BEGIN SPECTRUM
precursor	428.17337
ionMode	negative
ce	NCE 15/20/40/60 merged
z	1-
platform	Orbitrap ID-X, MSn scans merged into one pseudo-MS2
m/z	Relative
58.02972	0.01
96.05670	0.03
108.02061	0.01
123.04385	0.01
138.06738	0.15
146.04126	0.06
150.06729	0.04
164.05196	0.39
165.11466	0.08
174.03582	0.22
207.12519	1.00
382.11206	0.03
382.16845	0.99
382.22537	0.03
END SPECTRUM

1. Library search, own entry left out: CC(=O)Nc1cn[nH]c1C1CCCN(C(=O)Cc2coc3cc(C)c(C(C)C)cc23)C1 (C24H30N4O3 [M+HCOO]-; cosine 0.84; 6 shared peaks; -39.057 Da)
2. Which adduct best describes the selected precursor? [M+HCOO]-
3. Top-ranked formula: C20H22FN5O2
4. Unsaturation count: 12
5. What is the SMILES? CC(=O)Nc1cn[nH]c1C1CCCN(C(=O)Cc2c[nH]c3cc(F)ccc23)C1
